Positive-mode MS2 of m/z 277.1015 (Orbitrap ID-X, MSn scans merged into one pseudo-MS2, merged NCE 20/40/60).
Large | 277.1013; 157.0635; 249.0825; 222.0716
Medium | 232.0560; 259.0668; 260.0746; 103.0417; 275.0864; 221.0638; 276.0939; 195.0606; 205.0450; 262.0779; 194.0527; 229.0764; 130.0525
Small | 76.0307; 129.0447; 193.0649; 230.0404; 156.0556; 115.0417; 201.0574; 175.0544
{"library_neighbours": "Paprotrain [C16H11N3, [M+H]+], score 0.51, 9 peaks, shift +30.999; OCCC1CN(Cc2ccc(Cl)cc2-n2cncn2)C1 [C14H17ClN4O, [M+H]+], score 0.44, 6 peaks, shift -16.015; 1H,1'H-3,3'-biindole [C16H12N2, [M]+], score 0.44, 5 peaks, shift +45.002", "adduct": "[M]+", "candidate_formulas": "C17H12FN3 (+1.9 ppm), C10H20N3O2PS (+2.4 ppm), C16H17ClFN (-4.7 ppm); 12 CHNOPSFCl formulas within 5 ppm", "formula": "C17H12FN3", "smiles": "N#Cc1c(N)[nH]c2cc(C=Cc3cccc(F)c3)ccc12"}
